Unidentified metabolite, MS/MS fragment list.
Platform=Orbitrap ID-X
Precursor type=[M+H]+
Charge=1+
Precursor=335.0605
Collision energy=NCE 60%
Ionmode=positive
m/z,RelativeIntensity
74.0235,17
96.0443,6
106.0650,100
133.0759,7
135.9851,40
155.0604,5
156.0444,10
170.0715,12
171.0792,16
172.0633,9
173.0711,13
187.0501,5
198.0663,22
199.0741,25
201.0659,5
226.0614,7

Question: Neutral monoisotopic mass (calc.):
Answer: 334.0524
Question: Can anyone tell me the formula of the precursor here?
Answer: C17H11N4O2S+
Question: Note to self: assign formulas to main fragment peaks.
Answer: 198.0663 C11H8N3O+; 171.0792 C10H9N3+; 135.9851 C6H2NOS+
Question: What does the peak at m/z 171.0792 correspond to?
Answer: C10H9N3+
Question: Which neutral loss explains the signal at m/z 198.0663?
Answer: C6H3NOS
Question: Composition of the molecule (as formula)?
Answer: C17H10N4O2S
Question: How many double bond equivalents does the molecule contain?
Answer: 15
Question: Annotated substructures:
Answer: amide, nitrile, benzene ring, furan, thiophene, imidazole
Question: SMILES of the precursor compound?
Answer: N#Cc1ccsc1C(=O)Nc1ccc2nc(-c3ccco3)[nH]c2c1
